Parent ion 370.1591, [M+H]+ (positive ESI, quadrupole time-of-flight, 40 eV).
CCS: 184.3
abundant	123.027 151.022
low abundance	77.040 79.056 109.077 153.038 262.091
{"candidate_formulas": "C20H23N3O2S (+2.0 ppm), C10H21F2N9O2S (+3.0 ppm), C13H28N3O5PS (+8.4 ppm); 77 CHNOPSFCl formulas within 10 ppm", "formula": "C20H23N3O2S", "precursor_ion": "C20H24N3O2S+", "fragments": "151.022 C8H7OS+, 123.027 C7H7S+, 79.056 C6H7+", "smiles": "Cc1cccc(NC(=O)C2CCN(C(=O)c3sccc3C3CC3)CC2)n1"}
